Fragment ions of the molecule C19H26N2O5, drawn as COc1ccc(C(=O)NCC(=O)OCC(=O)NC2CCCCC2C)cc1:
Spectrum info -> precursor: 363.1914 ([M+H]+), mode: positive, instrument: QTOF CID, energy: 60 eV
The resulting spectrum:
# peak_mz, Abundance %, label
135.044, 100, C8H7O2+
77.039, 41, C6H5+
107.049, 27, C7H7O+
92.026, 17, C6H4O+
79.054, 4, C6H7+
